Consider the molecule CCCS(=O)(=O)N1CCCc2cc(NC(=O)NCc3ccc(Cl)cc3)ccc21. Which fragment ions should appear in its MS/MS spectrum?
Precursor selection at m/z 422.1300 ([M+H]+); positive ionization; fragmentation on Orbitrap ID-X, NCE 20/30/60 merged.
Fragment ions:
Tall (over 30%): [147.0913 [C9H11N2+]]
Medium (5 to 30%): [125.0149 [C7H6Cl+], 130.0649 [C9H8N+], 132.0679 [C8H8N2+], 173.0709 [C10H9N2O+], 314.1052 [C17H17ClN3O+], 422.1293 [C20H25ClN3O3S+]]
Short (up to 5%): [120.0805 [C8H10N+], 145.0758 [C9H9N2+], 315.1131]
